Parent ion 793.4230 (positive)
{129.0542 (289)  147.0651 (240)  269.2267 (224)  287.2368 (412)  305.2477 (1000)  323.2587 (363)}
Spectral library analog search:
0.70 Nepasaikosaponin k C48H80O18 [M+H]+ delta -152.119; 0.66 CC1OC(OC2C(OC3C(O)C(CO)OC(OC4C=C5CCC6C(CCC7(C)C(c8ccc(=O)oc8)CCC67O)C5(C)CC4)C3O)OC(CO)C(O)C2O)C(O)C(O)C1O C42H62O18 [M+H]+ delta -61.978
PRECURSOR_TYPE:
[M+H]+
Deduce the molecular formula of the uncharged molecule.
C38H64O17
Q: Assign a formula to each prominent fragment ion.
323.2587 C20H35O3+, 305.2477 C20H33O2+, 287.2368 C20H31O+
Is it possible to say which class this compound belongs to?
Prenol lipids / Terpene glycosides
Functional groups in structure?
alcohol, glycoside
Proposed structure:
CC1OC(OC2C(CO)OC(OC3CCC4(C)C5CCC(C)(C(CO)OC6OC(CO)C(O)C(O)C6O)CC5=CCC4C3(C)C)C(O)C2O)C(O)C(O)C1O
Instrument:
Orbitrap ID-X
Which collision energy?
20% (normalized)
